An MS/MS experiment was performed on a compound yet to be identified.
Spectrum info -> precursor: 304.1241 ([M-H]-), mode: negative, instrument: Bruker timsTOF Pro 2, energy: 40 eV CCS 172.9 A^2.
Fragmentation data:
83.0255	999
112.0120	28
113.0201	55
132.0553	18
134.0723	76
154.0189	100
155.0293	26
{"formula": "C14H19N5OS", "smiles": "CC(=O)Nc1nc(CN(Cc2cnn(C)c2)C2CC2)cs1"}
